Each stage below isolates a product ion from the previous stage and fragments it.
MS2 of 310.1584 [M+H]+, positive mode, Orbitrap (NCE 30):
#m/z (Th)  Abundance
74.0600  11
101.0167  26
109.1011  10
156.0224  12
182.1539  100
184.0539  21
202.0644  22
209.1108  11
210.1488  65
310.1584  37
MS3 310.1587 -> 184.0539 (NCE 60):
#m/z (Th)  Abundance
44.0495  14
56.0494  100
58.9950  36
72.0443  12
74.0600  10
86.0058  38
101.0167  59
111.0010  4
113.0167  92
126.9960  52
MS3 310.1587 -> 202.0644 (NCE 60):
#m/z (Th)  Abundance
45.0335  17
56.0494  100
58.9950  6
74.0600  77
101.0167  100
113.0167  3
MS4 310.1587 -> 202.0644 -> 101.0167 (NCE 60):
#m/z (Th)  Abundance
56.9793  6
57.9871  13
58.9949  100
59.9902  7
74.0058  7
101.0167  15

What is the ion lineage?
C15H24N3O2S+ -(C8H14O)-> C7H10N3OS+
C15H24N3O2S+ -(C8H12)-> C7H12N3O2S+ -(C4H7NO2)-> C3H5N2S+
Anyone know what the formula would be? C15H23N3O2S
Structure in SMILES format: O=C(CN1CCOC2(CCCCCC2)C1)Nc1nccs1
